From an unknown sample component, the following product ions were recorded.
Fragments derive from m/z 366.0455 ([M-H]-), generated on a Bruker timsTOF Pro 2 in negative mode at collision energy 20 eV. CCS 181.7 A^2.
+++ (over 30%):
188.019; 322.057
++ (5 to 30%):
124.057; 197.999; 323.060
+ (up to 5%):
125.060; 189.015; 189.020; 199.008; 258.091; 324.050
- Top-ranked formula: C16H14FNO6S
- Suggested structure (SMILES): CN(c1ccc(F)cc1)S(=O)(=O)c1cc2c(c(C(=O)O)c1)OCCO2
